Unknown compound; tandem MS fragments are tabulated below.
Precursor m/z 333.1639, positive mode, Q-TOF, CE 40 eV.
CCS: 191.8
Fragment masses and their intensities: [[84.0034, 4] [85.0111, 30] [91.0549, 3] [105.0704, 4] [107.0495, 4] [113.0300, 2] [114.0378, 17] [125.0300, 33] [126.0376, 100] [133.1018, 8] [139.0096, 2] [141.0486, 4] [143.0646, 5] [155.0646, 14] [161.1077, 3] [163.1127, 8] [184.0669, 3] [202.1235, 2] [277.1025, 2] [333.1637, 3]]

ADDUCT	[M+H]+
FORMULA	C18H24N2O2S
SMILES	c1cc(C(C)(C)C)ccc1OCC(=O)NCCc1csc(C)n1
NAME	2-(4-tert-butylphenoxy)-N-[2-(2-methyl-1,3-thiazol-4-yl)ethyl]acetamide
